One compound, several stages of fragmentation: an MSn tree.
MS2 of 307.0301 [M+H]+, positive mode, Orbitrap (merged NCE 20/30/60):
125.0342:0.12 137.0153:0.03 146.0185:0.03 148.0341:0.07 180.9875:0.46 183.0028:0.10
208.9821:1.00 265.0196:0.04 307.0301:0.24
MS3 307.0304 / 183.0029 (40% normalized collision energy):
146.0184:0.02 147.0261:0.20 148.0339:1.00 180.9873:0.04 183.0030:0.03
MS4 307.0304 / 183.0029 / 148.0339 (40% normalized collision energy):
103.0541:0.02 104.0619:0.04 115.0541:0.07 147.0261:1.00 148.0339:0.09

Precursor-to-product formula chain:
C14H12ClN2O2S+, minus C5H4N2O2 gives C9H8ClS+, minus Cl gives C9H8S+
formula: C14H11ClN2O2S
smiles: Cc1ccc2c(Cl)c(C(=O)Nc3cc(C)on3)sc2c1
